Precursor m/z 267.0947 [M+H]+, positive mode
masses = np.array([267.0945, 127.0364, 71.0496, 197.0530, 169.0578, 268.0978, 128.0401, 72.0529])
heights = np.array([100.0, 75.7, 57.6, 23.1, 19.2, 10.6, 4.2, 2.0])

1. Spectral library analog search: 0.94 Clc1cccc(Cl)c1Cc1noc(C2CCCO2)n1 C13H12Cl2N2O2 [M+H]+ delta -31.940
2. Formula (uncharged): C13H12F2N2O2
3. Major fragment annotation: 197.0530 C9H7F2N2O+, 169.0578 C8H7F2N2+, 127.0364 C7H5F2+, 71.0496 C4H7O+
4. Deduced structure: C1(c2nc(Cc3c(F)cccc3F)no2)CCCO1
5. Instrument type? Bruker timsTOF Pro 2
6. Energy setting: 20 eV
7. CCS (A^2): 153.3
